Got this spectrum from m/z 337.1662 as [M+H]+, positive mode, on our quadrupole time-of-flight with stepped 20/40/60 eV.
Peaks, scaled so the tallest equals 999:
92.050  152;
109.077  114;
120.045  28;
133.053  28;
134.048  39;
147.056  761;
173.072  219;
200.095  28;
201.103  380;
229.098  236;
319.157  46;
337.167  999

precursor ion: C19H21N4O2+
fragments: 229.098 C13H13N2O2+; 201.103 C12H13N2O+; 173.072 C10H9N2O+; 147.056 C8H7N2O+; 92.050 C6H6N+
formula: C19H20N4O2
groups: amide; benzene ring; pyridine; piperidine
smiles: O=C(NCc1ccccn1)C1CCN(c2nc3ccccc3o2)CC1
